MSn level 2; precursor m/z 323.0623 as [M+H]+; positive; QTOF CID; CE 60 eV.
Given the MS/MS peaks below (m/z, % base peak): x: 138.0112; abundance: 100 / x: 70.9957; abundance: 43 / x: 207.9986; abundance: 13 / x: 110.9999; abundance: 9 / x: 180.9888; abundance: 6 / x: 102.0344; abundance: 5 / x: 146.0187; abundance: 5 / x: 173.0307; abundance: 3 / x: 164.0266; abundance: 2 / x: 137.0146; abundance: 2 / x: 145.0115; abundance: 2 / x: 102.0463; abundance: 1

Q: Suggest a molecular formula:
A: C15H15ClN2O2S
Q: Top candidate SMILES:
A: O=C(O)C1CCCN1Cc1csc(-c2ccc(Cl)cc2)n1
Q: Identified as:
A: 1-{[2-(4-chlorophenyl)-1,3-thiazol-4-yl]methyl}pyrrolidine-2-carboxylic acid
